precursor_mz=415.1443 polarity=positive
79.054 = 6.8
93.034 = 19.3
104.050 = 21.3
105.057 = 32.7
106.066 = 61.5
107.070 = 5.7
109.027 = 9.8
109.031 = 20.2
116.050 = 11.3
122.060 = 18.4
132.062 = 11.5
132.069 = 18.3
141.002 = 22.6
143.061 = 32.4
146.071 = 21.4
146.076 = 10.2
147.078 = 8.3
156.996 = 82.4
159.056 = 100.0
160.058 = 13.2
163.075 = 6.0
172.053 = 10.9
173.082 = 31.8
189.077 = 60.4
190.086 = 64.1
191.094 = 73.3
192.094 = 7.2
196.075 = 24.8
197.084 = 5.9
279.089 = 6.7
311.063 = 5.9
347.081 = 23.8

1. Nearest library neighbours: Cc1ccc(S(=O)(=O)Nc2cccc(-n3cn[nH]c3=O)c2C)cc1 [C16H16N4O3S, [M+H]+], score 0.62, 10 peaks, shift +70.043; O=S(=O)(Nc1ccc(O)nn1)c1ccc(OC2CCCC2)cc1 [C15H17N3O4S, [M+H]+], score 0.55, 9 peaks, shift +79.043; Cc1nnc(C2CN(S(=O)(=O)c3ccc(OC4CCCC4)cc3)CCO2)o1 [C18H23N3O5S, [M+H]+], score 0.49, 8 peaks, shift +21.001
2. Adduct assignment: [M+H]+
3. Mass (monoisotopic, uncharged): 414.1362
4. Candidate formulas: C20H22N4O4S (+2.0 ppm), C15H20ClFN8O3 (+9.5 ppm), C12H27ClF3N4O4P (-9.7 ppm); 186 CHNOPSFCl formulas within 10 ppm
5. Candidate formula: C20H22N4O4S
6. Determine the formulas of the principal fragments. 191.094 C9H11N4O+; 189.077 C9H9N4O+; 159.056 C9H7N2O+; 156.996 C6H5O3S+; 106.066 C7H8N+
7. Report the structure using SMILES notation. Cc1c(NS(=O)(=O)c2ccc(OC3CCCC3)cc2)cccc1-n1cn[nH]c1=O
8. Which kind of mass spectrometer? Bruker timsTOF Pro 2
9. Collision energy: 40 eV
10. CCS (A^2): 219.3
